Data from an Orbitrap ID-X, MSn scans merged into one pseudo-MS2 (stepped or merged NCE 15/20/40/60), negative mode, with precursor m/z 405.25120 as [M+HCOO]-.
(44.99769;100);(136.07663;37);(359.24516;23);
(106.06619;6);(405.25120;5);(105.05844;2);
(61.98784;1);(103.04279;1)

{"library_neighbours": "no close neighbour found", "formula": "C20H32N4O2", "fragments": "359.24516 C20H31N4O2-, 136.07663 C8H10NO-, 106.06619 C7H8N-", "neutral_losses": "CH2O2 (formic acid from the adduct) to 359.24516", "smiles": "C1CC(N2CCC(NC(=O)Nc3cccc(COC)c3)CC2)CCN1C"}
